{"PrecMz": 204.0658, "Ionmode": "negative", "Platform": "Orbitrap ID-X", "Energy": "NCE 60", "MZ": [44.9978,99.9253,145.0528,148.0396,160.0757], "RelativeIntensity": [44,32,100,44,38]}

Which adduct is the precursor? [M-H]-. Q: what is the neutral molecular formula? C11H11NO3. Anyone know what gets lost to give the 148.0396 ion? C3H4O. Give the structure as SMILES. CN1C(=O)CCc2ccc(C(=O)O)cc21.
